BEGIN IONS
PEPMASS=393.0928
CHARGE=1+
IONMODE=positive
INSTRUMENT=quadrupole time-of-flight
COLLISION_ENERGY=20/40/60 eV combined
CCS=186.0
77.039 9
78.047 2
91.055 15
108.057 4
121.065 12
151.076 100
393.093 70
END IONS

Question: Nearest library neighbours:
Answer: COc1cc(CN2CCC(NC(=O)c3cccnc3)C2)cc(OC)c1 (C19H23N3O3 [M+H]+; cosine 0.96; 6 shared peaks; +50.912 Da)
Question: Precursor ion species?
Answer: [M+H]+
Question: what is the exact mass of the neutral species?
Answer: 392.0848
Question: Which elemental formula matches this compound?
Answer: C17H21BrN4O2
Question: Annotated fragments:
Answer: 151.076 C9H11O2+; 121.065 C8H9O+; 108.057 C5H6N3+; 91.055 C7H7+; 77.039 C6H5+
Question: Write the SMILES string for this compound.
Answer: COc1cc(CN2CCC(Nc3ncncc3Br)C2)cc(OC)c1
Question: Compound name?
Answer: 5-bromo-N-{1-[(3,5-dimethoxyphenyl)methyl]pyrrolidin-3-yl}pyrimidin-4-amine
